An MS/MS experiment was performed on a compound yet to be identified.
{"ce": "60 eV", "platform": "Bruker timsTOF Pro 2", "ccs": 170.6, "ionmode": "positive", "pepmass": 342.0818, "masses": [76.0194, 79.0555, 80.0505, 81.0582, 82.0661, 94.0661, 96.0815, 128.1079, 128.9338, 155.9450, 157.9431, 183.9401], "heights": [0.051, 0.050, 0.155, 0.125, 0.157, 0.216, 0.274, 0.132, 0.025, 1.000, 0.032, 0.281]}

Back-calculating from [M+H]+, 342.0818 - 1.0073 yields a neutral mass of 341.0745 Da.
The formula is C14H20BrN3O2 (+1.9 ppm, RDBE 6).
Peak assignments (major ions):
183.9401 C6H3BrNO+, loss of C8H18N2O
155.9450 C5H3BrN+, loss of C9H18N2O2
128.1079 C7H14NO+, loss of C7H7BrN2O
96.0815 C6H10N+, loss of C8H11BrN2O2
94.0661 C6H8N+, loss of C8H13BrN2O2
82.0661 C5H8N+, loss of C9H13BrN2O2
80.0505 C5H6N+, loss of C9H15BrN2O2
Final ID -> COC1CC(CN(C)C(=O)c2cncc(Br)c2)N(C)C1 | C14H20BrN3O2
